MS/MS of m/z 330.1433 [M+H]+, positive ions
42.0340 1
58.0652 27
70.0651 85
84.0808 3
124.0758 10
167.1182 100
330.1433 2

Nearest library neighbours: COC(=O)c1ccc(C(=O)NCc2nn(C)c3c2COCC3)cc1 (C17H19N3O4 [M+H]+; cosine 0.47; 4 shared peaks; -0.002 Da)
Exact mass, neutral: 329.1351
Which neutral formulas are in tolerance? C10H16FN9O3 (0.0 ppm), C11H28N3O2PS2 (-0.1 ppm), C9H23N5O6S (-2.7 ppm), C15H18F3N3O2 (+2.8 ppm); 25 CHNOPSFCl formulas within 5 ppm
Which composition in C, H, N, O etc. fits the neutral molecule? C15H18F3N3O2
Assign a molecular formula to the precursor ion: C15H19F3N3O2+
Peak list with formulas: 167.1182 C9H15N2O+, 70.0651 C4H8N+, 58.0652 C3H8N+
Substructure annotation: lactam; tertiary amine; pyridine; trifluoromethyl
Which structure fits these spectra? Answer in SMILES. CN1CC(CN2CC(Oc3ccnc(C(F)(F)F)c3)C2)CC1=O
MS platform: Orbitrap ID-X
Energy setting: NCE 20%
